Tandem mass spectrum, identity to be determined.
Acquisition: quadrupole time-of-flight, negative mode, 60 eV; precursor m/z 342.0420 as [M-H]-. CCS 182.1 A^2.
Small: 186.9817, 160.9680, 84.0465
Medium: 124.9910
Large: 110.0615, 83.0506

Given [M-H]-, one obtains M = 342.0420 + 1.0073 = 343.0493 Da.
Taking C14H15Cl2N3O3 from the 108 candidates at 10 ppm (+0.7 ppm error, RDBE 8).
Major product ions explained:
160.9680 C5H3Cl2N2-, loss of C9H11NO3
124.9910 C5H2ClN2-, loss of C9H12ClNO3
110.0615 C6H8NO-, loss of C8H6Cl2N2O2
83.0506 C5H7O-, loss of C9H7Cl2N3O2
Structure: O=C(O)C1(C(=O)N2CCN(c3ncc(Cl)cc3Cl)CC2)CC1 (C14H15Cl2N3O3).
